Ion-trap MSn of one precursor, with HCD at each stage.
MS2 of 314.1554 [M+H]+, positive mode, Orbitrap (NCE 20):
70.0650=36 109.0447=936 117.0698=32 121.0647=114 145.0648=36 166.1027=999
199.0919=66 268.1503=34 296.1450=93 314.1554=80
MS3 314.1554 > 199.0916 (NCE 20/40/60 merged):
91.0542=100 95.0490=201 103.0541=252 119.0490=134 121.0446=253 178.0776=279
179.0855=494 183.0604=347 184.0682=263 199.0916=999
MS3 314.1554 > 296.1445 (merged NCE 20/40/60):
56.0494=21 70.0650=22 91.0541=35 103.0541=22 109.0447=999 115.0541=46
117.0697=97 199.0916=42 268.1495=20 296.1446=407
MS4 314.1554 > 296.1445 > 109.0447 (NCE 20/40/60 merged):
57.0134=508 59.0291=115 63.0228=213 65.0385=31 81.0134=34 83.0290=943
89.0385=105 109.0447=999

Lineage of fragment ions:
C19H21FNO2+ -(H2O)-> C19H19FNO+ -(C12H13NO)-> C7H6F+
FORMULA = C19H20FNO2
SMILES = c1(C(CO)C(=O)N(Cc2ccccc2F)C2CC2)ccccc1
